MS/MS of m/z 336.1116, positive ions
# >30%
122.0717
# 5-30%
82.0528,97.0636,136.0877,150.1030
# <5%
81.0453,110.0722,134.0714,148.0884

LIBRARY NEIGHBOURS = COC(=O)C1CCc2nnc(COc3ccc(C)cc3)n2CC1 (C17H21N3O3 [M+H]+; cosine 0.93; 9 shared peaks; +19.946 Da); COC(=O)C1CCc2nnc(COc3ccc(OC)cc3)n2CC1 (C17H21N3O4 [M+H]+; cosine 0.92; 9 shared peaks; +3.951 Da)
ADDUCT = [M+H]+
FORMULA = C16H18ClN3O3
SMILES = Clc1ccc(OCc2nnc3n2CCC(C(=O)OC)CC3)cc1
INSTRUMENT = Bruker timsTOF Pro 2
COLLISION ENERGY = 60 eV
CCS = 180.8
